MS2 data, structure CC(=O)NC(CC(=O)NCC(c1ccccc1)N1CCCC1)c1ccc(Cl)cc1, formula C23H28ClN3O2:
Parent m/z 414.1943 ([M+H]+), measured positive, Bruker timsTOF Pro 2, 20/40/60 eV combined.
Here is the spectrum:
- > 30 %: 140.027 [C7H7ClN+], 165.011 [C9H6ClO+], 414.195 [C23H29ClN3O2+]
- 5–30 %: 120.081 [C8H10N+], 137.016 [C8H6Cl+], 284.084 [C17H15ClNO+], 343.121 [C19H20ClN2O2+]
CCS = 201.1
